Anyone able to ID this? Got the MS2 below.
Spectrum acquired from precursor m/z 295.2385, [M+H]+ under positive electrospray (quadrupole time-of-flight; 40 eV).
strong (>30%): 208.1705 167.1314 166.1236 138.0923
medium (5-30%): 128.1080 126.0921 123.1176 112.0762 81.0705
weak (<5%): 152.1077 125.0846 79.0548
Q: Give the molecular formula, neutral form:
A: C17H30N2O2
Q: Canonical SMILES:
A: C=CCC1(C(=O)NC(C)CN2CCOCC2)CCCCC1
